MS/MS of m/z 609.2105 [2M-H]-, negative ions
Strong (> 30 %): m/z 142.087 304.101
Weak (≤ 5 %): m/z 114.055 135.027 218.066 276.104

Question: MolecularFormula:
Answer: C16H19NO3S
Question: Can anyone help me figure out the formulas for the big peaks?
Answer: 304.101 C16H18NO3S-; 142.087 C7H12NO2-; 135.027 C8H7S-
Question: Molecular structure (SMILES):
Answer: CC(CN(C(=O)C1CSc2ccccc21)C1CC1)C(=O)O
Question: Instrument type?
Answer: Bruker timsTOF Pro 2
Question: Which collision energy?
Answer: 20/40/60 eV combined
Question: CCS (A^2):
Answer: 240.3
